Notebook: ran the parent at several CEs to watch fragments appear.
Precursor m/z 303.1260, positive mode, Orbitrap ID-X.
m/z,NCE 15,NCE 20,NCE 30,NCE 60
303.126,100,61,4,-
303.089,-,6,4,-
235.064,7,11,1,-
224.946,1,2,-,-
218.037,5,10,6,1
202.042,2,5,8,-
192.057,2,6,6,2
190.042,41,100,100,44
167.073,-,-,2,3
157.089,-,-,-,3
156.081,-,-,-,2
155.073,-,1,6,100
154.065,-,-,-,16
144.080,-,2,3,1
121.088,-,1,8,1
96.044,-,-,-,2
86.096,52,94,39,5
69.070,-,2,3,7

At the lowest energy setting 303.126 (C17H20ClN2O+) is the base peak; at the highest, 155.073 (C11H9N+) is.
- Ionized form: [M+H]+
- Assign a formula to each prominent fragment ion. 235.064 C12H12ClN2O+, 190.042 C11H9ClN+, 155.073 C11H9N+, 154.065 C11H8N+, 86.096 C5H12N+
- Assigned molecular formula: C17H19ClN2O
- Structural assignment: O=C(Cc1cccn1-c1ccc(Cl)cc1)NC1CCCC1
